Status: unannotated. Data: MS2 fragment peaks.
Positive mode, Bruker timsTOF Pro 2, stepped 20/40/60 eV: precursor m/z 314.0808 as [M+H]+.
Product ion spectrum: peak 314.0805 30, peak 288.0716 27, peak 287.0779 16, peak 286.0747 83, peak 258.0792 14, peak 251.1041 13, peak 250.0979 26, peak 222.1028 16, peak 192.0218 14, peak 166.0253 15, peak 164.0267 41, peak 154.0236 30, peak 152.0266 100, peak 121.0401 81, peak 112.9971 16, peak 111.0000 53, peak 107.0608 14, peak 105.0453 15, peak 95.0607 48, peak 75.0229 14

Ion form [M+H]+; neutral M computed as 314.0808 - 1.0073 = 313.0735.
The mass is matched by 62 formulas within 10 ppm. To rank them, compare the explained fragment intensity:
C10H9F2N7O3 +0.1 ppm, 82%
C15H12ClN5O +1.6 ppm, 82%
C14H12N5O2P +2.1 ppm, 78%
Coverage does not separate C15H12ClN5O from C10H9F2N7O3; the formula is C15H12ClN5O (+1.6 ppm, RDBE 12).
Product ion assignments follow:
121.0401 C6H5N2O+, loss of C9H8ClN3
111.0000 C6H4Cl+, loss of C9H9N5O
105.0453 C6H5N2+, loss of C9H8ClN3O
95.0607 C5H7N2+, loss of C10H6ClN3O
75.0229 C6H3+, loss of C9H10ClN5O
Give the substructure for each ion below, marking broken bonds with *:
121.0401 *C(=O)Nc1ccncc1
111.0000 *c1ccccc1Cl
95.0607 *Nc1ccncc1
75.0229 *c1ccccc1*
These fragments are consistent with 1-(2-chlorophenyl)-5-methyl-N-(pyridin-4-yl)-1H-1,2,3-triazole-4-carboxamide, C15H12ClN5O (Cc1c(C(=O)Nc2ccncc2)nnn1-c1ccccc1Cl).
